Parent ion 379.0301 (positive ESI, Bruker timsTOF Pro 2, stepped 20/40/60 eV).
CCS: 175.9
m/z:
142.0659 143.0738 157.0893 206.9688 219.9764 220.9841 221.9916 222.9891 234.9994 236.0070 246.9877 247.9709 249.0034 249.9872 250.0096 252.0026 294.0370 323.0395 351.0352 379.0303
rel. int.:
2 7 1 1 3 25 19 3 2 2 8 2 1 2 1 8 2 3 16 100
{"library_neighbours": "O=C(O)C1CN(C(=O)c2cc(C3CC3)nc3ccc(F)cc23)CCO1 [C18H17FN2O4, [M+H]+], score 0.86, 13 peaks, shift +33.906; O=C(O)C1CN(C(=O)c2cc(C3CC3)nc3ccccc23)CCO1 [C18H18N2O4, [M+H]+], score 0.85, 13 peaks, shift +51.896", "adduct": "[M+H]+", "neutral_mass": "378.0215", "formula": "C16H15BrN2O4", "groups": "carboxylic acid, amide, benzene ring, pyridine, morpholine, aryl bromide", "smiles": "Cc1cc(C(=O)N2CCOC(C(=O)O)C2)c2cc(Br)ccc2n1", "name": "4-(6-bromo-2-methylquinoline-4-carbonyl)morpholine-2-carboxylic acid"}
